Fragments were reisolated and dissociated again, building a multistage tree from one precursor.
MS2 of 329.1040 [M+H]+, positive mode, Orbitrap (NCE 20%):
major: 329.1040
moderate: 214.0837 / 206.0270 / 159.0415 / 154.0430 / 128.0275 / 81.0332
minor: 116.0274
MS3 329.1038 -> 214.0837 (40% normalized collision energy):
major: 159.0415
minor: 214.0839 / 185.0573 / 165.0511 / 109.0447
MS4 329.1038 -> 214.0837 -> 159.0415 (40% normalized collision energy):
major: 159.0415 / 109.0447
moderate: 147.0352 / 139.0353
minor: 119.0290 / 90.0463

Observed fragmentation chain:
C14H16F3N4S+ -(C3H5N3S)-> C11H11F3N+ -(C3H5N)-> C8H6F3+
- Molecular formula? C14H15F3N4S
- Tentative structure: Cc1nnc(N2CC(NCc3cccc(C(F)(F)F)c3)C2)s1
